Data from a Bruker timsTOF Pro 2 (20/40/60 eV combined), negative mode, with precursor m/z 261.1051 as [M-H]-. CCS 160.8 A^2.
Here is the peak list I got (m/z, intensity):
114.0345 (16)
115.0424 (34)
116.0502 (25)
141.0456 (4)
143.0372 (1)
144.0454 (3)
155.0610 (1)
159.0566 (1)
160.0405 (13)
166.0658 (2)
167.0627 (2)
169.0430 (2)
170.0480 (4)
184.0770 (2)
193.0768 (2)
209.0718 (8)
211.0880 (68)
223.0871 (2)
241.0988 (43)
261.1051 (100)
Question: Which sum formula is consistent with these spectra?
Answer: C14H15FN2O2
Question: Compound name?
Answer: [(2S,4S)-4-fluoro-1-(1H-indole-6-carbonyl)pyrrolidin-2-yl]methanol
Question: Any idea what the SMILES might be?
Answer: O=C(c1ccc2cc[nH]c2c1)N1CC(F)CC1CO
